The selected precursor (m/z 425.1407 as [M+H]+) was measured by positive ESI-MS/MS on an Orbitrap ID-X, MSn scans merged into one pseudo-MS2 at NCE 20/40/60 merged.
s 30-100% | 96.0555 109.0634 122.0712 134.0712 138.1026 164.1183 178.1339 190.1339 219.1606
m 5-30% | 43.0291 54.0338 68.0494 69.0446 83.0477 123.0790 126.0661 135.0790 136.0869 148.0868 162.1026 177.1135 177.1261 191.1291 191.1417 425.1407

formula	C19H25ClN4O3S
smiles	COc1ccc(S(=O)(=O)N2CCCC(c3nnc4n3CCCCC4)C2)cc1Cl
